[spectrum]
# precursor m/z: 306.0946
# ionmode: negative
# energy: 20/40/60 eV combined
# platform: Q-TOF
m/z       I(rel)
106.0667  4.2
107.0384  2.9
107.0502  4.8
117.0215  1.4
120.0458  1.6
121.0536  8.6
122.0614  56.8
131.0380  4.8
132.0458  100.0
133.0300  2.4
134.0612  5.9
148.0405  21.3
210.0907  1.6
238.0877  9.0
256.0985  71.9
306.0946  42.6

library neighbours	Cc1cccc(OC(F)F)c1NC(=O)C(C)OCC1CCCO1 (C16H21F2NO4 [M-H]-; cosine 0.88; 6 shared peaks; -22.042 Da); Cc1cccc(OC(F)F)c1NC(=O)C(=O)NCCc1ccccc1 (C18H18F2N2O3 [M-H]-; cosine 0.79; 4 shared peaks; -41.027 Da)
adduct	[M-H]-
neutral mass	307.1020
candidate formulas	C16H15F2NO3 (-0.4 ppm), C11H21N3O3S2 (-1.8 ppm), C11H13N7O4 (-3.3 ppm); 43 CHNOPSFCl formulas within 10 ppm
formula	C16H15F2NO3
precursor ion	C16H14F2NO3-
fragments	256.0985 C15H14NO3-; 238.0877 C15H12NO2-; 148.0405 C8H6NO2-; 134.0612 C8H8NO-; 132.0458 C8H6NO-; 122.0614 C7H8NO-; 121.0536 C7H7NO-; 107.0502 C7H7O-
smiles	c1ccc(C)c(NC(=O)C2CC2c2ccco2)c1OC(F)F
